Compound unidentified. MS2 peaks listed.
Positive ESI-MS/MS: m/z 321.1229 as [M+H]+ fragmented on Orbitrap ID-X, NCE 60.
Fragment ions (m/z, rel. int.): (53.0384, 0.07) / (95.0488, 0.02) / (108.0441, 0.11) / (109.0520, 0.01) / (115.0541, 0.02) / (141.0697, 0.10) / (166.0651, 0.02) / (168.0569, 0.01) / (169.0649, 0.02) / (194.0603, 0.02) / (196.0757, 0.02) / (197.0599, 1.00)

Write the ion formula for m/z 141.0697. C11H9+. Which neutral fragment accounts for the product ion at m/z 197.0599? C6H8N2O. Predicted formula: C19H16N2O3. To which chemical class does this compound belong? Benzenoids > Benzene and substituted derivatives > Diphenylethers. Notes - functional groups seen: amide; benzene ring; furan. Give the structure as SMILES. Cc1ccc(C=NNC(=O)c2ccccc2Oc2ccccc2)o1.
